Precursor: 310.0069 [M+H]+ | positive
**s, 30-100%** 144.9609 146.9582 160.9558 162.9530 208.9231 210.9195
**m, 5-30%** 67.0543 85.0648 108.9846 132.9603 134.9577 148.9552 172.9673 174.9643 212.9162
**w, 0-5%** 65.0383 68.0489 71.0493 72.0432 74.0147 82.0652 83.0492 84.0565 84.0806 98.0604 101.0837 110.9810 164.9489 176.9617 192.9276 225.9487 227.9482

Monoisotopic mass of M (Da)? 308.9993
Molecular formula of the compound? C11H13Cl2NO3S
Library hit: 2,6-dichloro-N-[(oxolan-2-yl)methyl]benzene-1-sulfonamide
Proposed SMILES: C(NS(=O)(=O)c1c(Cl)cccc1Cl)C1CCCO1
Which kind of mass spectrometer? Bruker timsTOF Pro 2
CE: 40 eV
CCS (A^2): 158.2
